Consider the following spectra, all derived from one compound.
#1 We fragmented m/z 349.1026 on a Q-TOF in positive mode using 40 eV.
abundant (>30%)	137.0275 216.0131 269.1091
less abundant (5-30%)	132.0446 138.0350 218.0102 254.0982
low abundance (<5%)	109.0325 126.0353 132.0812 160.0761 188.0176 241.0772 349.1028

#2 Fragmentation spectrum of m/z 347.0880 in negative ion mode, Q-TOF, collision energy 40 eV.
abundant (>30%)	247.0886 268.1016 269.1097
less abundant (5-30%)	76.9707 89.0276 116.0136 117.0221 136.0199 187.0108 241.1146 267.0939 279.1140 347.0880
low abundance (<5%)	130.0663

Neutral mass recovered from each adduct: 348.0953 from 349.1026 as [M+H]+, 348.0953 from 347.0880 as [M-H]-.
FORMULA	C17H17FN2O3S
FRAGMENTS	from the [M+H]+ precursor, 269.1091 C16H14FN2O+; 254.0982 C16H13FNO+; 216.0131 C8H7FNO3S+; 138.0350 C7H5FNO+; 132.0446 C8H6NO+
SMILES	CS(=O)(=O)Nc1cc(C(=O)N2CCCc3ccccc32)ccc1F
